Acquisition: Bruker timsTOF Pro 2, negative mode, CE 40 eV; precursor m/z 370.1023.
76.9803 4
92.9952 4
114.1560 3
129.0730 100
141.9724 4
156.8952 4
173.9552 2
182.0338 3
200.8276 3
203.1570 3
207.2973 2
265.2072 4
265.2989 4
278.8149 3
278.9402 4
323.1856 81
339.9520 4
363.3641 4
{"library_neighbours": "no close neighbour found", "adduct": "[M-H]-", "neutral_mass": "371.1093", "formula": "C16H16F3N3O4", "smiles": "O=C(NCC1(O)CCOCC1)c1cccc(-c2noc(C(F)(F)F)n2)c1"}
